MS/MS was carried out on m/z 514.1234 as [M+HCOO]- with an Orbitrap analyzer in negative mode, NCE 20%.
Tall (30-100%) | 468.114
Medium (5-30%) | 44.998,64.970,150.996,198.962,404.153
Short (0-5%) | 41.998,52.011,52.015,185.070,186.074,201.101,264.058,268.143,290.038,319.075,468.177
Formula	C22H23N5O3S2
Smiles	s1nc2cccc(S(=O)(=O)N3CCN(C(=O)CCCc4c[nH]c5ccccc45)CC3)c2n1
